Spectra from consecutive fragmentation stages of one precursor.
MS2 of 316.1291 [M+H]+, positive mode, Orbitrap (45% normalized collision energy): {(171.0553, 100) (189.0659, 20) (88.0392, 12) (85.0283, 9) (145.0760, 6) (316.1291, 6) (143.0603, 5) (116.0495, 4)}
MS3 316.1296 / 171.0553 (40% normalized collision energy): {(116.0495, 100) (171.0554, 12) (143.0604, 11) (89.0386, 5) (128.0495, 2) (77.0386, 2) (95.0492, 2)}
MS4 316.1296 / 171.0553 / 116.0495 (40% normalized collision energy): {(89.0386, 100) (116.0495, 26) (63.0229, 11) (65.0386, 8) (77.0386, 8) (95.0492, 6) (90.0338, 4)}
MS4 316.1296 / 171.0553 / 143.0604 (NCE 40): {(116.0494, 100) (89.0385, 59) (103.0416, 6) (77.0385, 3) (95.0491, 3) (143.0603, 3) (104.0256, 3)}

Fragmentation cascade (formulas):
C16H18N3O4+, minus C6H11NO3 gives C10H7N2O+, minus C2HNO gives C8H6N+
C16H18N3O4+, minus C6H11NO3 gives C10H7N2O+, minus CO gives C9H7N2+
Proposed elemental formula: C16H17N3O4. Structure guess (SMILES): O=C(O)CC1CN(C(=O)c2cncn2-c2ccccc2)CCO1.
